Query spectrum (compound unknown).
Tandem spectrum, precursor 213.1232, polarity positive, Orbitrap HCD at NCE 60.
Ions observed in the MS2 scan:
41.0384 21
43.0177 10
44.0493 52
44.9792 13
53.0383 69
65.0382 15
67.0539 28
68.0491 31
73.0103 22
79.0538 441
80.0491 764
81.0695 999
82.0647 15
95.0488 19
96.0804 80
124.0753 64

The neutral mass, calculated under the [M+H]+ assumption, is 213.1232 - 1.0073 = 212.1159 Da.
Formula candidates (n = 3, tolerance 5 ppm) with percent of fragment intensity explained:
C8H18F2N2S +0.2 ppm, 4%
C10H16N2O3 -0.8 ppm, 99%
C5H17ClN6O +3.2 ppm, 2%
Anyone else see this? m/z 124.0753 fits C7H10NO+ from C10H16N2O3 but nothing from C8H18F2N2S.
Assigned: C10H16N2O3; ppm error -0.8; rings + double bonds 4.
Can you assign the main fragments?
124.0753 C7H10NO+, loss of C3H7NO2
96.0804 C6H10N+, loss of C4H7NO3
81.0695 C6H9+, loss of C4H8N2O3
80.0491 C5H6N+, loss of C5H11NO3
79.0538 C6H7+, loss of C4H10N2O3
68.0491 C4H6N+, loss of C6H11NO3
53.0383 C4H5+, loss of C6H12N2O3
44.0493 C2H6N+, loss of C8H11NO3
The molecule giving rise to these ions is CC(NC(=O)N1CC2CCC1C2)C(=O)O (C10H16N2O3).
The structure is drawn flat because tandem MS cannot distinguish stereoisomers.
